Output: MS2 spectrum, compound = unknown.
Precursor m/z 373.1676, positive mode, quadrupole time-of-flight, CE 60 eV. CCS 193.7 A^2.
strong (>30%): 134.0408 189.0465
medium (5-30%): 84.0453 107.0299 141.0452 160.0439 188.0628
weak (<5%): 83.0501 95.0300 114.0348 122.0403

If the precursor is [M+H]+, then M = 373.1676 - 1.0073 = 372.1603 Da.
83 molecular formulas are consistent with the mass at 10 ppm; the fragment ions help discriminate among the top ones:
C12H21FN10OS -0.4 ppm, 100%
C10H23F2N8O3P +1.2 ppm, 99%
C19H21FN4O3 +1.5 ppm, 100%
C17H23F3N4S +2.1 ppm, 96%
C13H22FN8O2P +4.3 ppm, 100%
Equal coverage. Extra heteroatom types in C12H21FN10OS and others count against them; C19H21FN4O3 stands (+1.5 ppm, RDBE 11).
Reading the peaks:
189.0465 C10H6FN2O+, loss of C9H16N2O2
188.0628 C10H7FN3+, loss of C9H15NO3
160.0439 C9H5FN2+, loss of C10H17N2O3
141.0452 C9H5N2+, loss of C10H17FN2O3
95.0300 C6H4F+, loss of C13H18N4O3
84.0453 C4H6NO+, loss of C15H16FN3O2
Confirmed: O=C(NC1CCN(C2CCOCC2)C1=O)c1ccn(-c2ccccc2F)n1 (C19H21FN4O3).
